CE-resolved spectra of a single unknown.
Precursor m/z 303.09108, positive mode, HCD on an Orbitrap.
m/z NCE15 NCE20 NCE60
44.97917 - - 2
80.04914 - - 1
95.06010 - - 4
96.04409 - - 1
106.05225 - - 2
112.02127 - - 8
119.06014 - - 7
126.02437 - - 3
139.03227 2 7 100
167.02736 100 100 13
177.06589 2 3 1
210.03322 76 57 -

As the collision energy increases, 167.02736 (C7H7N2OS+) gives way to 139.03227 (C6H7N2S+) as the dominant ion.
adduct: [M+H]+
fragments: 210.03322 C8H8N3O2S+, 167.02736 C7H7N2OS+, 139.03227 C6H7N2S+
formula: C14H14N4O2S
smiles: Cc1ccc(SCC(=O)NC(=O)Nc2ccccc2)nn1
